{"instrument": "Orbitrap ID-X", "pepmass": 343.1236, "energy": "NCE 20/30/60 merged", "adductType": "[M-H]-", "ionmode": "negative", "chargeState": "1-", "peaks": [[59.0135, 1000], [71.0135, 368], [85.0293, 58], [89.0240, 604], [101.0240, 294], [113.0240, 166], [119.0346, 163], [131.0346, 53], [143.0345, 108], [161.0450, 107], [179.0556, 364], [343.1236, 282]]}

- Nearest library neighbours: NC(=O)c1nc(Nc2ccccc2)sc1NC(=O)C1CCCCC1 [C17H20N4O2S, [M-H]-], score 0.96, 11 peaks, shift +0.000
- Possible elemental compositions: C17H17F5N2 (-0.9 ppm), C12H23F2N2O5P (-1.1 ppm), C9H24N6O4S2 (+2.4 ppm), C12H24O11 (-2.9 ppm); 33 CHNOPSFCl formulas within 5 ppm
- Predicted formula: C12H24O11
- Ion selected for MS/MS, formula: C12H23O11-
- Key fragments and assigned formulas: 179.0556 C6H11O6-, 101.0240 C4H5O3-, 89.0240 C3H5O3-, 71.0135 C3H3O2-, 59.0135 C2H3O2-
- Substructure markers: 113.0240 = hexuronic-acid or hexose ring fragment; 59.0135 = acetate or sugar cross-ring ion
- Compound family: Lipids and lipid-like molecules > Fatty Acyls > Fatty acyl glycosides
- Natural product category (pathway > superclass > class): Carbohydrates; Saccharides; Disaccharides
- SMILES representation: C1(O)C(CO)OC(OC(C(O)CO)C(O)C(O)CO)C(O)C1O
- Reported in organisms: Helianthus annuus
